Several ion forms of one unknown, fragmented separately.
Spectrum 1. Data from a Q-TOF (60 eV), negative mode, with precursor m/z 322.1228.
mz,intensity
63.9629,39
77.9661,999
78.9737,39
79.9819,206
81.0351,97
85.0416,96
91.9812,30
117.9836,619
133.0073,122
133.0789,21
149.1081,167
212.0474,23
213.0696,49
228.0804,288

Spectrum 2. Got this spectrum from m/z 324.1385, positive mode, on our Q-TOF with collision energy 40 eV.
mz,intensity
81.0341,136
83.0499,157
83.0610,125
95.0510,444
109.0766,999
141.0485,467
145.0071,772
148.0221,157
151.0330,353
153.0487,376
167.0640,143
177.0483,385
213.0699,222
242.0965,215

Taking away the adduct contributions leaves 323.1301 from 322.1228 as [M-H]-; 323.1312 from 324.1385 as [M+H]+.
FORMULA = C15H21N3O3S
FRAGMENTS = from the [M+H]+ precursor, 153.0487 C7H9N2S+; 151.0330 C7H7N2S+; 145.0071 C4H5N2O2S+; 141.0485 C6H9N2S+; 109.0766 C6H9N2+
SMILES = Cn1cc(S(=O)(=O)NCCc2ccco2)c(C2CCCC2)n1
